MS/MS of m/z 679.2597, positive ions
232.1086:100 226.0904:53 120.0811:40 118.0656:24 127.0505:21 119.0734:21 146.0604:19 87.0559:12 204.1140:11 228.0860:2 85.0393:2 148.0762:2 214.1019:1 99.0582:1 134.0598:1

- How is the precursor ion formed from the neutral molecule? [2M+H]+
- Exact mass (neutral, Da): 339.1253
- Chemical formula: C15H21N3O4S
- Major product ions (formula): 232.1086 C12H14N3O2+, 226.0904 C11H16NO2S+, 146.0604 C9H8NO+, 127.0505 C5H7N2O2+, 120.0811 C8H10N+, 119.0734 C8H9N+, 118.0656 C8H8N+, 87.0559 C3H7N2O+
- Double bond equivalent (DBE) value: 7
- Structure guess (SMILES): CC(C)S(=O)(=O)Cc1cccc(NCC(=O)N2CCNC2=O)c1
- Which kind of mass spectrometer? Bruker timsTOF Pro 2
- Collision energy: 60 eV
- CCS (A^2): 248.5
